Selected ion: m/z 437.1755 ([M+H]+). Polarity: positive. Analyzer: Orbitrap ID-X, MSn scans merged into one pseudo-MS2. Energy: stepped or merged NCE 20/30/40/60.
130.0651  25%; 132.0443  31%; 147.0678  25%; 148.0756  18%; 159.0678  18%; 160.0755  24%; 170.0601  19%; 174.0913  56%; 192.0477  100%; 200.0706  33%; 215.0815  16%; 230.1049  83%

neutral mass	436.1681
candidate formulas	C22H24N6O2S (+0.2 ppm), C18H30Cl2F4N2O (+2.5 ppm), C17H30ClF4N2O2P (+2.9 ppm), C11H27ClF2N10O2S (-3.1 ppm), C14H28F3N4O6P (-3.7 ppm); 102 CHNOPSFCl formulas within 5 ppm
formula	C22H24N6O2S
class	Organoheterocyclic compounds > Azoles > Tetrazoles
smiles	CCc1ccccc1-n1nnnc1SCC(=O)NCCc1c[nH]c2cc(OC)ccc12
